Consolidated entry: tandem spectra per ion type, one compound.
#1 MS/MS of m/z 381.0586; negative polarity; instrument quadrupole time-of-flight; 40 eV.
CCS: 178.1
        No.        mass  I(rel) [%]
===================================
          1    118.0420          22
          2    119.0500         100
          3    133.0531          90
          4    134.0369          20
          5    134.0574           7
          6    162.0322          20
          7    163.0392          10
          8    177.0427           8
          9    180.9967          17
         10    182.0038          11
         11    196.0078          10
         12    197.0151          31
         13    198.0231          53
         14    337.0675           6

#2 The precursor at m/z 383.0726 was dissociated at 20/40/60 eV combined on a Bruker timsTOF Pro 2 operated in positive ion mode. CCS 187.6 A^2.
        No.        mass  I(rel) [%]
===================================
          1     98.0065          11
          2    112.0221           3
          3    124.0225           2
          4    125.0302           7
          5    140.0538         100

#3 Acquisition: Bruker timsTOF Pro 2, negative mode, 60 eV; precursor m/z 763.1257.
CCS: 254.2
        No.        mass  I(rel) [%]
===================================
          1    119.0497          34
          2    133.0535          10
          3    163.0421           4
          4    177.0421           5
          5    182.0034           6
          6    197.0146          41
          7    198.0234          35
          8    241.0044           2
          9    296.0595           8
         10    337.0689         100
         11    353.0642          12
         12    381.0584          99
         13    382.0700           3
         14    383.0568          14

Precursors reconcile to 382.0659 from 381.0586 as [M-H]-; 382.0653 from 383.0726 as [M+H]+; 382.0665 from 763.1257 as [2M-H]-.
Formula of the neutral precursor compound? C16H18N2O5S2. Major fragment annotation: from the [M+H]+ precursor, 140.0538 C7H10NS+; 125.0302 C6H7NS+; 98.0065 C4H4NS+. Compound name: 5-{[2-(1,3-thiazol-2-yl)butan-2-yl]sulfamoyl}-2,3-dihydro-1-benzofuran-2-carboxylic acid. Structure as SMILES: CCC(C)(NS(=O)(=O)c1ccc2c(c1)CC(C(=O)O)O2)c1nccs1.
